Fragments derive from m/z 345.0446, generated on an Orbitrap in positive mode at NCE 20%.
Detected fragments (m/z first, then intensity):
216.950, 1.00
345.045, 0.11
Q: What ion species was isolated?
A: [M+H]+
Q: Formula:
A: C13H17BrN2O4
Q: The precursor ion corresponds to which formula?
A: C13H18BrN2O4+
Q: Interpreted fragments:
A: 216.950 C7H6BrO3+
Q: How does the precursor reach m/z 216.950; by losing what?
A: C6H12N2O
Q: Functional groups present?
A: ester; amide; methoxy; tertiary amine; piperazine; furan; aryl bromide
Q: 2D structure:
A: COC(=O)c1cc(Br)oc1CN1CCN(C(C)=O)CC1
